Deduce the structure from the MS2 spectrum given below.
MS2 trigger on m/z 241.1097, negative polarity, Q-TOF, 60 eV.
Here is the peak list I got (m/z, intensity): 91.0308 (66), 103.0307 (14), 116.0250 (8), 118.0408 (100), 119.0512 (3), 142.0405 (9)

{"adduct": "[M-H]-", "formula": "C13H14N4O", "smiles": "N#Cc1ccc(NC2CC(=O)N(C3CC3)C2)cn1"}
